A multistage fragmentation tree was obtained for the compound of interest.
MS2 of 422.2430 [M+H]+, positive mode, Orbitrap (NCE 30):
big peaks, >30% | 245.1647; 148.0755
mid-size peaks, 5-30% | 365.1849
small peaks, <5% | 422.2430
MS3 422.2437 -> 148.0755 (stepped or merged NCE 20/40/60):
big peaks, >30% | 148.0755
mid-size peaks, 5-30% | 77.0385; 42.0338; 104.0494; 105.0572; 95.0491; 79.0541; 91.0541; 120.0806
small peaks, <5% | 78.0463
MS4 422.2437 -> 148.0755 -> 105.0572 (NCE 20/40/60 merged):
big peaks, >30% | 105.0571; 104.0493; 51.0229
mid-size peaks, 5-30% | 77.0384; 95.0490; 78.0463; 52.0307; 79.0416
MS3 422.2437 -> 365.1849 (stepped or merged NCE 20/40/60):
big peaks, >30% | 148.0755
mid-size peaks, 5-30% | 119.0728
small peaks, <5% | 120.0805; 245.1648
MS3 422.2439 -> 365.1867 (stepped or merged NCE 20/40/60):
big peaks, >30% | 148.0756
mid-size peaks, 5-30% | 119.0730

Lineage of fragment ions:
C25H32N3O3+ -(C16H22N2O2)-> C9H10NO+ -(C2H3O)-> C7H7N+
C25H32N3O3+ -(C3H7N)-> C22H25N2O3+
C25H32N3O3+ -(C3H7N)-> C22H25N2O3+
Formula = C25H31N3O3
Name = N-CYCLOPROPYL-4-({1-[4-(DIMETHYLAMINO)BENZOYL]PIPERIDIN-3-YL}METHOXY)BENZAMIDE
Smiles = CN(C)c1ccc(C(=O)N2CCCC(COc3ccc(C(=O)NC4CC4)cc3)C2)cc1
